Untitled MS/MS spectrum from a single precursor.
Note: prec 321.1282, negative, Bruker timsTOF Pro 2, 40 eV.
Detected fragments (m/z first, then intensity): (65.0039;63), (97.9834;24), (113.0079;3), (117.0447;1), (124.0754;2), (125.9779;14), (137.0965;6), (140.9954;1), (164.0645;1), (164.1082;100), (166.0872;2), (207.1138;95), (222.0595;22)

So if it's [M-H]-, the molecule itself is 321.1282 + 1.0073 = 322.1355 Da.
Accurate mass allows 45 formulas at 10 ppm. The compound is C16H22N2O3S (+1.1 ppm, 7 rings plus double bonds).
Candidate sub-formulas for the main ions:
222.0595 C11H12NO2S-, loss of C5H9NO
207.1138 C11H15N2O2-, loss of C5H6OS
164.1082 C10H14NO-, loss of C6H7NO2S
137.0965 C9H13O-, loss of C7H8N2O2S
125.9779 C5H2O2S-, loss of C11H19N2O
97.9834 C4H2OS-, loss of C12H19N2O2
65.0039 C4HO-, loss of C12H20N2O2S
Proposed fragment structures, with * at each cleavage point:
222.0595 *Sc1ccc(C(=O)NC2(*)CCCCC2)o1
207.1138 *C(=O)NC1(C(=O)NCC=C)CCCCC1
164.1082 *C1(C(=O)NCC=C)CCCCC1
125.9779 *Sc1ccc(C(*)=O)o1
Here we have 5-(methylsulfanyl)-N-{1-[(prop-2-en-1-yl)carbamoyl]cyclohexyl}furan-2-carboxamide, C16H22N2O3S, whose SMILES is C=CCNC(=O)C1(NC(=O)c2ccc(SC)o2)CCCCC1.
